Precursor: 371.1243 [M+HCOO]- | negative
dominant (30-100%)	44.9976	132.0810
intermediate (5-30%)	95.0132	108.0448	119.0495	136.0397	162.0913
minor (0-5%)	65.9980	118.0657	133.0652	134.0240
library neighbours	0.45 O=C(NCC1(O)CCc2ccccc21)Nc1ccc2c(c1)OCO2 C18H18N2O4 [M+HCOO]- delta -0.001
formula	C18H18N2O4
fragments	162.0913 C10H12NO-, 136.0397 C7H6NO2-, 134.0240 C7H4NO2-, 132.0810 C9H10N-, 119.0495 C8H7O-, 108.0448 C6H6NO-, 95.0132 C5H3O2-, 44.9976 CHO2-
rdbe	11
smiles	O=C(Nc1ccc2c(c1)OCO2)N1CCOC(c2ccccc2)C1
instrument	Orbitrap ID-X
collision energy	NCE 60%
